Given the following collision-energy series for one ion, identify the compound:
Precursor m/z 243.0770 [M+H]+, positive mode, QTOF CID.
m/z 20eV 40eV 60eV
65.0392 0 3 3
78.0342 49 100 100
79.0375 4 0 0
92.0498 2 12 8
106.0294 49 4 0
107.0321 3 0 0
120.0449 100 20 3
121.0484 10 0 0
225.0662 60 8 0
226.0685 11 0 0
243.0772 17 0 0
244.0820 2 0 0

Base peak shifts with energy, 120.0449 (C7H6NO+) first, then 78.0342 (C5H4N+) at the top of the ramp.
Q: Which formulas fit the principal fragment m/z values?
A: 225.0662 C13H9N2O2+; 120.0449 C7H6NO+; 106.0294 C6H4NO+; 92.0498 C6H6N+; 78.0342 C5H4N+
Q: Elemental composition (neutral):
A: C13H10N2O3
Q: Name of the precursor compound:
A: 4-(pyridine-2-amido)benzoic acid
Q: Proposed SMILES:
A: O=C(O)c1ccc(NC(=O)c2ccccn2)cc1
